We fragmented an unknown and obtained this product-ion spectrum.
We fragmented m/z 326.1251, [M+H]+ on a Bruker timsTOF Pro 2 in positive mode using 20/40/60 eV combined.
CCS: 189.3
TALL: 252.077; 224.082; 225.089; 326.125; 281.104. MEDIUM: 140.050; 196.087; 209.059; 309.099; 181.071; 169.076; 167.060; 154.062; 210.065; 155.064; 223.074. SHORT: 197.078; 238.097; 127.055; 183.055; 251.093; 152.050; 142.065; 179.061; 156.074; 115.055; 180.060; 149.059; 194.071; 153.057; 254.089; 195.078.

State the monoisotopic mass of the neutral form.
325.1175
Identify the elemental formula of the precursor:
C16H16N5O3+
Main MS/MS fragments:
281.104 C15H13N4O2+; 252.077 C14H10N3O2+; 224.082 C13H10N3O+
Give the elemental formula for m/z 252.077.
C14H10N3O2+
Which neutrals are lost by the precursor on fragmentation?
CH3NO (formamide (or NH3 + CO)) to 281.104
Formula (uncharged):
C16H15N5O3
Total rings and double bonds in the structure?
12
Moieties:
amide, benzene ring, pyridine, imidazole
Any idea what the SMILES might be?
Cn1c(=O)[nH]c2ncc(-c3cccc(C(=O)NCC(N)=O)c3)cc21
What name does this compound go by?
2-[(3-{1-methyl-2-oxo-1H,2H,3H-imidazo[4,5-b]pyridin-6-yl}phenyl)formamido]acetamide
